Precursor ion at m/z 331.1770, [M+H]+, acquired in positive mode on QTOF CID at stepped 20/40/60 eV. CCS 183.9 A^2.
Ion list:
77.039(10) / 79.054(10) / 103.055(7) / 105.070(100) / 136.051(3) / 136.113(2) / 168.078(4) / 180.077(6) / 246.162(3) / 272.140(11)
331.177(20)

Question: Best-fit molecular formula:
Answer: C17H22N4O3
Question: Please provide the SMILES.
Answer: C(COC)n1ccc(NC(=O)C(=O)N(C)Cc2cccc(C)c2)n1
